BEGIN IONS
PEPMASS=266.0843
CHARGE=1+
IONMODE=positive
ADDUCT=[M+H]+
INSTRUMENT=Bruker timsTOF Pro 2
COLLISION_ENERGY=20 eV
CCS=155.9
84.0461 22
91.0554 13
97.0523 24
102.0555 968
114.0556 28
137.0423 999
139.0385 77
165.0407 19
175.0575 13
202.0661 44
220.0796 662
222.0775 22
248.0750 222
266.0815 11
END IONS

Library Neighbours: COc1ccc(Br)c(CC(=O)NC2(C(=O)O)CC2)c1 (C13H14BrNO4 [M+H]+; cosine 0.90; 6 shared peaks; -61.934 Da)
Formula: C13H15NO3S
Name: 1-{2-[(2-methylphenyl)sulfanyl]acetamido}cyclopropane-1-carboxylic acid
Smiles: S(CC(=O)NC1(C(=O)O)CC1)c1ccccc1C
